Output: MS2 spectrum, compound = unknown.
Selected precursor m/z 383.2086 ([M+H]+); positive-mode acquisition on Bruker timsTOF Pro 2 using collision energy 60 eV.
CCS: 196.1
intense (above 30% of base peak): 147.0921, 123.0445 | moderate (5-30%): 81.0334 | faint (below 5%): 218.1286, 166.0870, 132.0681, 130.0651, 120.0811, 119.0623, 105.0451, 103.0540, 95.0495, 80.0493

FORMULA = C21H26N4O3
SMILES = c1(C)cc(C(=O)N2CCN(C(=O)c3cc(N4CCCC4)ccn3)CC2)c(C)o1
NAME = 1-(2,5-dimethylfuran-3-carbonyl)-4-[4-(pyrrolidin-1-yl)pyridine-2-carbonyl]piperazine
